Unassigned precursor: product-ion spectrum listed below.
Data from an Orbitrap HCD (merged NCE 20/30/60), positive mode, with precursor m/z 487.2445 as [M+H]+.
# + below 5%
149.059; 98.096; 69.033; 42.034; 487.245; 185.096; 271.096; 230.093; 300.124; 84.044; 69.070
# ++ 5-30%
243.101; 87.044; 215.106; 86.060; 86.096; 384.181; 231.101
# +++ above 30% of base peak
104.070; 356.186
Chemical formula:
C26H34N2O7
Identified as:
EiM07-17383
Inferred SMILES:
Cc1c(OCC(=O)NC(CC(C)C)C(=O)NCCCC(=O)O)ccc2c3c(c(=O)oc12)CCCC3
